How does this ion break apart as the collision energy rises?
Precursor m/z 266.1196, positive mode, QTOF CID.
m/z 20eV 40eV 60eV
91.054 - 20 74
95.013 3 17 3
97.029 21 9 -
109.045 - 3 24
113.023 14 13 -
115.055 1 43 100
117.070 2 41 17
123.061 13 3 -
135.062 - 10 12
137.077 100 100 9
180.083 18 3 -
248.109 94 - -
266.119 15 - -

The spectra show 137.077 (C9H10F+) as the strongest signal at low energy, with 115.055 (C9H7+) taking its place at high energy.
Q: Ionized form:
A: [M+H]+
Q: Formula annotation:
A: C14H16FNO3
Q: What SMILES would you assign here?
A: c1(CCNC(=O)C2(C(=O)O)CC2)ccc(F)cc1C
